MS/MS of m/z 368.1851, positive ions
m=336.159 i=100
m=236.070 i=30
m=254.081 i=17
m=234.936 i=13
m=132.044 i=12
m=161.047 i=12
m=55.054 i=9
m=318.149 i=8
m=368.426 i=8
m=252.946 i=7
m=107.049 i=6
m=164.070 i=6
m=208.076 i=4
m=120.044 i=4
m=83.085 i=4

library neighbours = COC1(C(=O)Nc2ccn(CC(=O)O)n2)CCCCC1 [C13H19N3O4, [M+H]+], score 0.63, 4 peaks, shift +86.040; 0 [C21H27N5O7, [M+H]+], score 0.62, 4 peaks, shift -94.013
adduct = [M+H]+
candidate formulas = C22H25NO4 (-1.5 ppm), C14H27ClFN5O3 (-2.2 ppm), C16H34NO2PS2 (+2.6 ppm), C11H26F4N5O2P (+4.9 ppm), C15H30NO7P (+5.0 ppm); 30 CHNOPSFCl formulas within 5 ppm
formula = C22H25NO4
fragments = 336.159 C21H22NO3+, 254.081 C15H12NO3+, 236.070 C15H10NO2+, 161.047 C9H7NO2+, 132.044 C8H6NO+
rdbe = 11
smiles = COC(=O)c1ccccc1NC(=O)COc1ccc(C2CCCCC2)cc1
name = methyl 2-{[(4-cyclohexylphenoxy)acetyl]amino}benzoate
instrument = Orbitrap ID-X
collision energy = stepped or merged NCE 20/30/60
